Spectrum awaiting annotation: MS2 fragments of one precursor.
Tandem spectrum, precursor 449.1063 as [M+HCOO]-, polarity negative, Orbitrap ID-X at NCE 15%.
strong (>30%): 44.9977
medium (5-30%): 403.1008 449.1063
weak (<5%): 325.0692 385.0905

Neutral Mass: 404.1094
Formula: C21H21FO5S
Rdbe: 11
Smiles: OCC1OC(c2ccc(F)c(Cc3cc4ccccc4s3)c2)C(O)C(O)C1O
Name: Ipragliflozin
